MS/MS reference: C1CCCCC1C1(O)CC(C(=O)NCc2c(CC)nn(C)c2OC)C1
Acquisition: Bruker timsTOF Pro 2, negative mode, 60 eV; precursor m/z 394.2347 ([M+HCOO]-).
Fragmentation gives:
95.0348[80] 125.0717[69](C6H9N2O-) 152.0831[999](C7H10N3O-) 221.1095[44]
